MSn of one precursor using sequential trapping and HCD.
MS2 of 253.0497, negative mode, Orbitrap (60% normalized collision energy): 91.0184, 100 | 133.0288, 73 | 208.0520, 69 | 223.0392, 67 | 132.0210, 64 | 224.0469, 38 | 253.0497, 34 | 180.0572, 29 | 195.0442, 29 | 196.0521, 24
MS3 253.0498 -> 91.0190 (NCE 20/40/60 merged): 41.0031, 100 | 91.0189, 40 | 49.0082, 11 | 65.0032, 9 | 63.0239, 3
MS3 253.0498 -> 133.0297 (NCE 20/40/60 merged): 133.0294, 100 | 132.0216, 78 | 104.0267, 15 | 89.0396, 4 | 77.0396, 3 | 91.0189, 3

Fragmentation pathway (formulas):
C15H9O4- -(C9H6O3)-> C6H3O-
C15H9O4- -(C7H4O2)-> C8H5O2-
Question: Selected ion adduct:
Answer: [M-H]-
Question: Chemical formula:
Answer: C15H10O4
Question: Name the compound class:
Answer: Phenylpropanoids and polyketides > Isoflavonoids > Isoflav-2-enes
Question: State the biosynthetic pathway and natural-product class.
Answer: Shikimates and Phenylpropanoids > Isoflavonoids
Question: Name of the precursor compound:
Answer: daidzein
Question: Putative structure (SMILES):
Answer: O=c1c(-c2ccc(O)cc2)coc2cc(O)ccc12
Question: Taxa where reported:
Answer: Glycine max, Trifolium pratense, Pueraria montana and 60 more
